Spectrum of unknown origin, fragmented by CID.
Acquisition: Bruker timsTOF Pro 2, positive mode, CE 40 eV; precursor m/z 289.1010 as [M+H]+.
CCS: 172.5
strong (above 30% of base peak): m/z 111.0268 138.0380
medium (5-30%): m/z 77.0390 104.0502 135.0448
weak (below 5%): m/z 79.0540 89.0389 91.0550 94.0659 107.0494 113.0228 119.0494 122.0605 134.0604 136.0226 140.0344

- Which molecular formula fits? C15H16N2O2S
- State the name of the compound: 3-(hydroxymethyl)-N-[(6S)-4,5,6,7-tetrahydro-1,3-benzothiazol-6-yl]benzamide
- Assigned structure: O=C(NC1CCc2ncsc2C1)c1cccc(CO)c1
